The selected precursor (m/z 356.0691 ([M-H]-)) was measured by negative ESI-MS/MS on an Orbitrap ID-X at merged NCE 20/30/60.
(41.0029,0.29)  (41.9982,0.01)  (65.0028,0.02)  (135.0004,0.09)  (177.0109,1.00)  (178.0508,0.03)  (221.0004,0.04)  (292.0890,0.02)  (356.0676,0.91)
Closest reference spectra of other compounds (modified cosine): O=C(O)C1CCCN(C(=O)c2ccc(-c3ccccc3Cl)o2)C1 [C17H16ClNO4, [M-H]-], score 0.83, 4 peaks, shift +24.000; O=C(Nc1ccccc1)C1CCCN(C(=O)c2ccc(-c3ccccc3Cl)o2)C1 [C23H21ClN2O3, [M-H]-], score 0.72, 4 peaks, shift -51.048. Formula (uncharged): C19H16ClNO4. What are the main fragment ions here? 177.0109 C10H6ClO-. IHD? 12. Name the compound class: Benzene and substituted derivatives / Anilides. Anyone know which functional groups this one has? amide, methoxy, benzene ring, furan, aryl chloride. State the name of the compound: 2-Furancarboxamide, 5-(4-chlorophenyl)-N-(3,5-dimethoxyphenyl)-. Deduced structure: COc1cc(NC(=O)c2ccc(-c3ccc(Cl)cc3)o2)cc(OC)c1.
